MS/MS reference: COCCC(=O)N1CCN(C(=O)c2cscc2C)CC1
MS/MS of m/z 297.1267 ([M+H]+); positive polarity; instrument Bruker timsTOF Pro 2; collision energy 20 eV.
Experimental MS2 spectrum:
125.006=100
127.002=4
211.090=11
265.101=6
297.127=13
CCS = 169.9
